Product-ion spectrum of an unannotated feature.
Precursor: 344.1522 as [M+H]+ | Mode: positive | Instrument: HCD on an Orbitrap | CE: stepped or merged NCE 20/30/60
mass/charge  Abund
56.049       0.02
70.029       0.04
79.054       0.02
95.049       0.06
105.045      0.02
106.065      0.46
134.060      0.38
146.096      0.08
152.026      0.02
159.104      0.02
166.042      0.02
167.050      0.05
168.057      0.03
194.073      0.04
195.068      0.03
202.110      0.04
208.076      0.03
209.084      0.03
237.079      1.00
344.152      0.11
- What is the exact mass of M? 343.1451
- Which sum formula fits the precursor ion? C19H23ClN3O+
- Interpret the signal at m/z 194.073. C11H13ClN+
- Proposed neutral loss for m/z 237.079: C7H9N
- So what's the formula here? C19H22ClN3O
- Total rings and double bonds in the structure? 10
- Functional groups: aniline nitrogen; urea; benzene ring; piperazine; aryl chloride
- Structure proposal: Cc1ccc(N2CCN(C(=O)N(C)c3ccccc3)CC2)cc1Cl
